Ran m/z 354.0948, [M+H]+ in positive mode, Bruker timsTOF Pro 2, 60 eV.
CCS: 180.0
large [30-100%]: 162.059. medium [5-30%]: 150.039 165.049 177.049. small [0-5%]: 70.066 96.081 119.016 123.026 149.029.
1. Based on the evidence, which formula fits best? C15H19N3O3S2
2. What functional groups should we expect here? amide, tertiary amine, benzene ring, thiazole
3. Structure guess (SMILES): Cc1ccc2nc(NC(=O)CN(C)C3CCS(=O)(=O)C3)sc2c1
